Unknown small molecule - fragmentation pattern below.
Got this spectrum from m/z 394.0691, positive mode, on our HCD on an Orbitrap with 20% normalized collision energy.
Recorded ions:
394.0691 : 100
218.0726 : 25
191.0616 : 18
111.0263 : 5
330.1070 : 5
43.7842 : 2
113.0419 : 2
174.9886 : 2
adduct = [M+H]+
formula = C17H16FN3O3S2
smiles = CCc1ccc(S(=O)(=O)N2CCc3nc4ccc(F)cn4c(=O)c3C2)s1
